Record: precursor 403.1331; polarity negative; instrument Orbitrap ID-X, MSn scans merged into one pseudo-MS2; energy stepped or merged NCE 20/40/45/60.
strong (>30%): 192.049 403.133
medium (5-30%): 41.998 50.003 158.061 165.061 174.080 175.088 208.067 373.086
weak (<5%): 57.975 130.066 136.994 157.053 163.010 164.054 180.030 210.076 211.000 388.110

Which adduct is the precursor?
[M-H]-
Formula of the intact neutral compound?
C20H24N2O5S
Do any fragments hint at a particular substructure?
41.998 = cyanate
SMILES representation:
s1c2c(c(C(N)=O)c1NC(=O)c1cc(OC)c(OC)c(OC)c1)CCCCC2
